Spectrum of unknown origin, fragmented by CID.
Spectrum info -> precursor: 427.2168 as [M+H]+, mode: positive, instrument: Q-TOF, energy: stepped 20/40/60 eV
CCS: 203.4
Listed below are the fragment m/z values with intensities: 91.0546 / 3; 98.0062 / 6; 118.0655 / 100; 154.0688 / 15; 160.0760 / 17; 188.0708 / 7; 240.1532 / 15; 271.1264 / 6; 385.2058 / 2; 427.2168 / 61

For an [M+H]+ ion, the uncharged species has mass 427.2168 - 1.0073 = 426.2095 Da.
115 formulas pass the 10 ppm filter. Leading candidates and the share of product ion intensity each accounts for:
C16H30N10S2 -0.3 ppm, 100%
C20H31FN4O3S -1.3 ppm, 100%
C23H30N4O2S +1.4 ppm, 100%
C21H35N2O3PS -2.5 ppm, 100%
C18H31ClN8S +3.4 ppm, 100%
The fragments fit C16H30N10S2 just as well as C23H30N4O2S, but the true formula is C23H30N4O2S (+1.4 ppm, RDBE 11).
With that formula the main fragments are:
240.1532 C12H22N3S+, loss of C11H9NO2
188.0708 C11H10NO2+, loss of C12H21N3S
160.0760 C10H10NO+, loss of C13H21N3OS
154.0688 C8H12NS+, loss of C15H19N3O2
118.0655 C8H8N+, loss of C15H23N3O2S
98.0062 C4H4NS+, loss of C19H27N3O2
91.0546 C7H7+, loss of C16H24N4O2S; benzyl/tropylium
Compound: CC(=O)N1c2ccccc2CC1C(=O)N1CCN(Cc2csc(C(C)(C)C)n2)CC1; Formula: C23H30N4O2S
